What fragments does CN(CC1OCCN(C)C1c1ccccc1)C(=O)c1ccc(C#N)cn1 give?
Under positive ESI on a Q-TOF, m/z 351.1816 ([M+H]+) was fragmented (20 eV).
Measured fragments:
99.0684,0.03
103.0296,0.02
131.0247,0.06
174.0668,0.74
190.1233,1.00
278.1297,0.08
292.1446,0.02
351.1820,0.87
Ion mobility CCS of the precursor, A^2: 189.7
